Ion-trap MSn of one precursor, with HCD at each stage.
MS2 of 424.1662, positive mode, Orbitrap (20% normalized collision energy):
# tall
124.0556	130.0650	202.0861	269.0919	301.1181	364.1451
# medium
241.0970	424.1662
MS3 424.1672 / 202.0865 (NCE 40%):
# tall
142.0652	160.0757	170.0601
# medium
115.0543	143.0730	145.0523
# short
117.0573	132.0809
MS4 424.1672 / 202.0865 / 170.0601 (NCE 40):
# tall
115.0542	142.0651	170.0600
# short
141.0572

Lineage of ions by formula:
C23H23FN3O4+, minus C11H11FN2O2 gives C12H12NO2+, minus CH4O gives C11H8NO+
{"adduct": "[M+H]+", "formula": "C23H22FN3O4", "class": "Hybrid peptides", "smiles": "COC(=O)C(Cc1c[nH]c2ccccc12)NC(=O)C1CC(=O)N(c2ccccc2F)C1", "name": "EiM08-09419"}
